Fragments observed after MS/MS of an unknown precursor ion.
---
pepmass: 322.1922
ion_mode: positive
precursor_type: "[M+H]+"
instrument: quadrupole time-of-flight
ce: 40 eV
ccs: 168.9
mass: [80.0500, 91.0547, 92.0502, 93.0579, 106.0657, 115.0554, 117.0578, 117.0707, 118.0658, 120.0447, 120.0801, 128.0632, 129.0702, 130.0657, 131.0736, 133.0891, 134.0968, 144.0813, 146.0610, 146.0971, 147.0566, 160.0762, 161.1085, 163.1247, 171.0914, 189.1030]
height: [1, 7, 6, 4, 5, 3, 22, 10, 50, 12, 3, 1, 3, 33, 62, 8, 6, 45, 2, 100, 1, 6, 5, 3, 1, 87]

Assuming [M+H]+, what neutral mass results? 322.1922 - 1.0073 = 321.1849 Da.
Filtering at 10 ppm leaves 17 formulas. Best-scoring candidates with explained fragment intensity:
C17H24FN3O2 -1.0 ppm, 99%
C20H23N3O +2.5 ppm, 99%
C18H28NO2P -2.6 ppm, 80%
C17H27N3OS -8.0 ppm, 99%
Equal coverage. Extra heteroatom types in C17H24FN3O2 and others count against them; C20H23N3O stands (+2.5 ppm, RDBE 11).
Fragment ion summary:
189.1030 C11H13N2O+, loss of C9H11N
146.0971 C10H12N+, loss of C10H12N2O
144.0813 C10H10N+, loss of C10H14N2O
131.0736 C9H9N+, loss of C11H15N2O
130.0657 C9H8N+, loss of C11H16N2O
118.0658 C8H8N+, loss of C12H16N2O
117.0578 C8H7N+, loss of C12H17N2O
Product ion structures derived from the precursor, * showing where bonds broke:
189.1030 *C(=O)N1CCC(Cc2ccncc2)C1
146.0971 *CCC(C*)Cc1ccncc1
144.0813 *CCC(C*)Cc1ccncc1
131.0736 *NC1CC1c1ccccc1
Spectrum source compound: c1cc(CC2CCN(C(=O)NC3CC3c3ccccc3)C2)ccn1, C20H23N3O.
